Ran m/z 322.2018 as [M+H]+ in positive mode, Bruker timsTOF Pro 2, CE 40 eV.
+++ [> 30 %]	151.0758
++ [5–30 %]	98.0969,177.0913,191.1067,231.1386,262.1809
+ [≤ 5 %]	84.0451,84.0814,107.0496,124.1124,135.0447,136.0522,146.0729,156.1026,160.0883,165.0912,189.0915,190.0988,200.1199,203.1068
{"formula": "C18H27NO4", "smiles": "COc1ccc(CCC2CCCCN2CCC(=O)O)cc1OC", "name": "3-{2-[2-(3,4-dimethoxyphenyl)ethyl]piperidin-1-yl}propanoic acid"}
